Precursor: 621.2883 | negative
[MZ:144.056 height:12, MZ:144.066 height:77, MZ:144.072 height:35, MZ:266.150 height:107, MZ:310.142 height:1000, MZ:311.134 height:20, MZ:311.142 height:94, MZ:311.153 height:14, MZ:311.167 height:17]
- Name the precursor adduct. [2M-H]-
- Give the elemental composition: C14H21N3O5
- Give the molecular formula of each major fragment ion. 310.142 C14H20N3O5-; 266.150 C13H20N3O3-; 144.066 C6H10NO3-
- Propose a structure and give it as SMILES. Cc1nn(C)c(C)c1OCC(=O)N1CCOCC1CC(=O)O
- MS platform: Bruker timsTOF Pro 2
- Energy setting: stepped 20/40/60 eV
- CCS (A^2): 238.6
